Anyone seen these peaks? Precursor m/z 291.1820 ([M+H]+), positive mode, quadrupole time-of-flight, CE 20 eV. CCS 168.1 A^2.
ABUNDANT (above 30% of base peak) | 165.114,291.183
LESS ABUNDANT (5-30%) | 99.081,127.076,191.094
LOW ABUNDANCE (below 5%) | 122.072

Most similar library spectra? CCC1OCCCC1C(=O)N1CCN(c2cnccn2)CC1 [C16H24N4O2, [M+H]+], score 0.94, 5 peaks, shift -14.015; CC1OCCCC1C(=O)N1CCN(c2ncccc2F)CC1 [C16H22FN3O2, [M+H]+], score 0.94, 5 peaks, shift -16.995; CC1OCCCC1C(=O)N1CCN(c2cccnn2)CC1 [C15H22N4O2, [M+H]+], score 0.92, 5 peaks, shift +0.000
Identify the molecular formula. C15H22N4O2
What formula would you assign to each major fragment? 191.094 C9H11N4O+; 165.114 C8H13N4+; 127.076 C7H11O2+; 122.072 C6H8N3+; 99.081 C6H11O+
Connectivity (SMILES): CC1OCCCC1C(=O)N1CCN(c2cnccn2)CC1
